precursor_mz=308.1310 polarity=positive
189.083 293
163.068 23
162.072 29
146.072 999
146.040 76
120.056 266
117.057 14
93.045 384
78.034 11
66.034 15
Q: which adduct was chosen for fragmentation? [M+H]+
Which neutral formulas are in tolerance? C14H23F2NS2 (-0.9 ppm), C17H14FN5 (+1.3 ppm), C11H21F4NO2S (+2.6 ppm), C11H16F3N5O2 (-6.1 ppm), C11H18F5NO3 (+9.9 ppm); 32 CHNOPSFCl formulas within 10 ppm
Q: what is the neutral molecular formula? C17H14FN5
Putative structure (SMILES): CC(Nc1ccc2ccc(F)cc2n1)c1nnc2ccccn12
Assigned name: 7-fluoro-N-(1-{[1,2,4]triazolo[4,3-a]pyridin-3-yl}ethyl)quinolin-2-amine
Instrument: Bruker timsTOF Pro 2
Energy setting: 40 eV
CCS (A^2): 169.4
